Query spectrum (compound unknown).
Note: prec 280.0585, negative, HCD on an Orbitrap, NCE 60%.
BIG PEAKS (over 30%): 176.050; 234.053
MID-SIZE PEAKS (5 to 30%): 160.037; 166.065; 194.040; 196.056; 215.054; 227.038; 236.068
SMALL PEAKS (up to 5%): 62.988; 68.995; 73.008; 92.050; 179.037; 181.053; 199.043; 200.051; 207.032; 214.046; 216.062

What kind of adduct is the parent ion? [M-H]-. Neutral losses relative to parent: CO2 (carbon dioxide) to 236.068; CH2O2 (formic acid (or H2O + CO)) to 234.053. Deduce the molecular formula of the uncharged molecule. C14H10F3NO2. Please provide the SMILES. O=C(O)c1ccccc1Nc1cccc(C(F)(F)F)c1. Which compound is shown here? flufenamic acid.
